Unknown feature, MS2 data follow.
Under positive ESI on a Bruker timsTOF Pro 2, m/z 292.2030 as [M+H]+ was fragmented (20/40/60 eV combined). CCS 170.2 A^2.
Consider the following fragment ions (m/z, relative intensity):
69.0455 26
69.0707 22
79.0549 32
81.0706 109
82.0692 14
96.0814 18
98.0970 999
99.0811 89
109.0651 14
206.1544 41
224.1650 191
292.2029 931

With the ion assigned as [M+H]+, the free molecule has mass 292.2030 - 1.0073 = 291.1957.
9 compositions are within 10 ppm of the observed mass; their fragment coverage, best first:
C9H25N9S +1.2 ppm, 99%
C16H25N3O2 +3.6 ppm, 99%
C9H22FN9O +8.9 ppm, 99%
C11H26ClN7 +6.5 ppm, 96%
Tie-break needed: C16H25N3O2 = C9H25N9S on fragment coverage. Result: C16H25N3O2 (+3.6 ppm, RDBE 6).
Observed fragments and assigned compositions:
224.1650 C13H22NO2+, loss of C3H4N2
206.1544 C13H20NO+, loss of C3H6N2O
99.0811 C6H11O+, loss of C10H15N3O
98.0970 C6H12N+, loss of C10H14N2O2
81.0706 C6H9+, loss of C10H17N3O2
79.0549 C6H7+, loss of C10H19N3O2
The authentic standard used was 1-[3-(1H-imidazol-1-yl)-4-methylpiperidine-1-carbonyl]cyclohexan-1-ol, C16H25N3O2, SMILES CC1CCN(C(=O)C2(O)CCCCC2)CC1n1ccnc1.
